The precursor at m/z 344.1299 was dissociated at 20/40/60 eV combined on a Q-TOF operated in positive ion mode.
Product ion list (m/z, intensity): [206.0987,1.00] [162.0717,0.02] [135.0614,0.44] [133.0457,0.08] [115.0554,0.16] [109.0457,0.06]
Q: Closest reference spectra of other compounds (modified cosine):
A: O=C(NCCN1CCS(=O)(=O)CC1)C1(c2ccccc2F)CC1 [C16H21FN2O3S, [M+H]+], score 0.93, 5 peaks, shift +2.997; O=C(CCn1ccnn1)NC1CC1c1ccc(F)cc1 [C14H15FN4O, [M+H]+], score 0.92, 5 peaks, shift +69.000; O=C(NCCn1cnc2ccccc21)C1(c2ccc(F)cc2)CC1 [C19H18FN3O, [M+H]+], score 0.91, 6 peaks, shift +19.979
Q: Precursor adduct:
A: [M+H]+
Q: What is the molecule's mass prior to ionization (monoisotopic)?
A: 343.1220
Q: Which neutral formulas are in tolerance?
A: C19H18FNO4 (+1.9 ppm), C12H27ClN3O2PS (-7.0 ppm), C14H16F3N5O2 (-8.7 ppm); 66 CHNOPSFCl formulas within 10 ppm
Q: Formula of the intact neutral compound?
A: C19H18FNO4
Q: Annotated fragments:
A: 206.0987 C12H13FNO+; 135.0614 C9H8F+; 133.0457 C9H6F+; 109.0457 C7H6F+
Q: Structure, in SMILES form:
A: O=C(NCCOc1ccc2c(c1)OCO2)C1(c2ccc(F)cc2)CC1
